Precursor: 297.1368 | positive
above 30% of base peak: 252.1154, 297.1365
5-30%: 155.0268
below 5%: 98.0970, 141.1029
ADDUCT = [M+H]+
NEUTRAL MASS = 296.1292
FORMULA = C15H21ClN2O2
NEUTRAL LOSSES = CH3NO (formamide (or NH3 + CO)) to 252.1154
GROUPS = amide; methoxy; tertiary amine; benzene ring; piperidine; aryl chloride
SMILES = COc1ccc(Cl)c(CN2CCCCC2(C)C(N)=O)c1
INSTRUMENT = Bruker timsTOF Pro 2
COLLISION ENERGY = 20 eV
CCS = 165.7
